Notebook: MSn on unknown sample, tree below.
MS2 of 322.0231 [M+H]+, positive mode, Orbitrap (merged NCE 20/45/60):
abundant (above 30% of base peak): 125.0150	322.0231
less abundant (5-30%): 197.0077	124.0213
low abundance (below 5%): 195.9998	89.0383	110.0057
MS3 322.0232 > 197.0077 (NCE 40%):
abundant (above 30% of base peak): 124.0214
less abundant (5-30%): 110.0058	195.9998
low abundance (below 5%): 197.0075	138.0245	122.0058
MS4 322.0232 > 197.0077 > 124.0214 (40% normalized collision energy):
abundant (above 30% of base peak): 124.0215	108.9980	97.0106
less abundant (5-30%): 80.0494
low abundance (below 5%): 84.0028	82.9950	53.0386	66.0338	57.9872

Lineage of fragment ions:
C14H13ClN3S2+ -(C7H6Cl)-> C7H7N3S2+
{"formula": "C14H12ClN3S2", "smiles": "Cn1c(SCc2ccccc2Cl)nnc1-c1cccs1"}
